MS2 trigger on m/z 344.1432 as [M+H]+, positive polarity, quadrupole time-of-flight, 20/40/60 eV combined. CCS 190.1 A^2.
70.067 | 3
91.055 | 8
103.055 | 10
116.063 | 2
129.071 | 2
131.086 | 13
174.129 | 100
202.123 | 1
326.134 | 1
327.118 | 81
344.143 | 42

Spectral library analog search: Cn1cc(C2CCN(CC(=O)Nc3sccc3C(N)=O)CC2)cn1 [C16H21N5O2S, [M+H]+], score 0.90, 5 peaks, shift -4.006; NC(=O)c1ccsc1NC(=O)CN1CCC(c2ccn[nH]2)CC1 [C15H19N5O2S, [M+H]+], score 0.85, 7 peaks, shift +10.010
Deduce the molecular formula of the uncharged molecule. C18H21N3O2S
From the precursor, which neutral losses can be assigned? H3N (ammonia) to 327.118
Which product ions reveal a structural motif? 91.055 = benzyl/tropylium
Proper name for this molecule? 2-[2-(4-phenylpiperidin-1-yl)acetamido]thiophene-3-carboxamide
Top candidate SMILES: NC(=O)c1ccsc1NC(=O)CN1CCC(c2ccccc2)CC1
